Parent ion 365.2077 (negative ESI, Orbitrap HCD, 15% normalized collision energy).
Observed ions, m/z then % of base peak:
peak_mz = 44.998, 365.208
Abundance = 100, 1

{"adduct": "[M+HCOO]-", "formula": "C18H28N2O3", "precursor_ion": "C19H29N2O5-", "smiles": "Cc1cc2c(o1)CC(C)(C)CC2NC(=O)NC1CCC(O)CC1"}
